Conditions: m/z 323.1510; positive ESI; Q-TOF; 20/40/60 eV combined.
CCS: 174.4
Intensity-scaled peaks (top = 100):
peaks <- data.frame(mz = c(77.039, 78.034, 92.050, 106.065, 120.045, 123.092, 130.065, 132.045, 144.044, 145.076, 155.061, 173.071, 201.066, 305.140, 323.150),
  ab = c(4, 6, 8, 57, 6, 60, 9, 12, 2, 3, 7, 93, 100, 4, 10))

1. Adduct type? [M+H]+
2. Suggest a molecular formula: C18H18N4O2
3. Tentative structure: CC(NC(=O)CCc1nc2ccccc2c(=O)[nH]1)c1ccccn1
